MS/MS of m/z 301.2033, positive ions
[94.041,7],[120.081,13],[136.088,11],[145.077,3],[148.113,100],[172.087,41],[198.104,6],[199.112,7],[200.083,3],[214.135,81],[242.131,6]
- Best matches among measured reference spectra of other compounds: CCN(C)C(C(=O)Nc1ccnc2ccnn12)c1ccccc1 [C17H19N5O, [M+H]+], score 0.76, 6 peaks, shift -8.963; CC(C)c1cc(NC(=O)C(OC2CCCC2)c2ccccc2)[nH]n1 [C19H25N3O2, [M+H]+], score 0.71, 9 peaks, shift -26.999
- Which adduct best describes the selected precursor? [M+H]+
- Write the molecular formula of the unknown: C17H24N4O
- Fragmentation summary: 214.135 C13H16N3+, 172.087 C10H10N3+, 148.113 C10H14N+, 136.088 C7H10N3+, 120.081 C8H10N+
- Assigned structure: CCN(C)C(C(=O)Nc1cc(C(C)C)n[nH]1)c1ccccc1
- MS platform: Bruker timsTOF Pro 2
- Which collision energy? 40 eV
- CCS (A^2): 171.9
